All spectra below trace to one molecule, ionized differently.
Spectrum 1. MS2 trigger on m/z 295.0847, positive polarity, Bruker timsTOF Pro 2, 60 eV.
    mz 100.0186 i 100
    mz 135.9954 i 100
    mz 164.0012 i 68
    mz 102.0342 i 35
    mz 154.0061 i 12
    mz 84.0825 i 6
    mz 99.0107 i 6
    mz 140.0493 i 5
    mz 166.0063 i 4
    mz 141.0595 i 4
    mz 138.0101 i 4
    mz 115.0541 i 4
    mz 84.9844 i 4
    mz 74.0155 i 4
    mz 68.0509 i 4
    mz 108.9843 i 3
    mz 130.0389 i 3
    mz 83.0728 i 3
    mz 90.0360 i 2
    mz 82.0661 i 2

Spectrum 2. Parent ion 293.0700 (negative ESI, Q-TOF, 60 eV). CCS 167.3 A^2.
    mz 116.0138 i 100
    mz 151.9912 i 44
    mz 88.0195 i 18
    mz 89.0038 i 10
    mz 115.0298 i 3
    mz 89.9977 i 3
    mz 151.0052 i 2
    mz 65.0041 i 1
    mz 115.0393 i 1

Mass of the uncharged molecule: 294.0774 from 295.0847 as [M+H]+; 294.0773 from 293.0700 as [M-H]-.
- What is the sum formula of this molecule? C14H15ClN2O3
- Major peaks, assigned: from the [M+H]+ precursor, 154.0061 C7H5ClNO+; 135.9954 C7H3ClN+; 102.0342 C7H4N+; 100.0186 C7H2N+; 84.0825 C5H10N+
- Enter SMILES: N#Cc1ccc(OCC(=O)NCC2CCCO2)cc1Cl
